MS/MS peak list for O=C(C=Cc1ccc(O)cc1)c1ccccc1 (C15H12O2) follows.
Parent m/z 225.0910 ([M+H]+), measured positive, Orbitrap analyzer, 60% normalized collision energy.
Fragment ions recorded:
53.0383=0.04
65.0383=0.08 = C5H5+
77.0382=0.10 = C6H5+
91.0538=1.00 = C7H7+
95.0487=0.62 = C6H7O+
103.0538=0.09 = C8H7+
105.0331=0.45 = C7H5O+
119.0487=0.90 = C8H7O+
131.0488=0.03 = C9H7O+
147.0437=0.30 = C9H7O2+
178.0776=0.05 = C14H10+
